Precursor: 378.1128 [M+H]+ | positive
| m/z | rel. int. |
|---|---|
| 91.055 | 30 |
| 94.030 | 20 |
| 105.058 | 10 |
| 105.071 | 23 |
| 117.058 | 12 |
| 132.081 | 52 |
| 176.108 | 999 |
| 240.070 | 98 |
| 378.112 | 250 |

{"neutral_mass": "377.1045", "candidate_formulas": "C17H17ClFN5O2 (+0.1 ppm), C17H19N3O5S (+2.6 ppm), C12H20ClN7O3S (+4.9 ppm); 119 CHNOPSFCl formulas within 10 ppm", "formula": "C17H19N3O5S", "diagnostic_ions": "91.055 = benzyl/tropylium", "smiles": "O=C(NCc1ccc(S(=O)(=O)N2CCOCC2)cc1)c1ncccc1O", "name": "3-hydroxy-N-{[4-(morpholine-4-sulfonyl)phenyl]methyl}pyridine-2-carboxamide", "instrument": "Bruker timsTOF Pro 2", "collision_energy": "stepped 20/40/60 eV", "ccs": "185.0"}
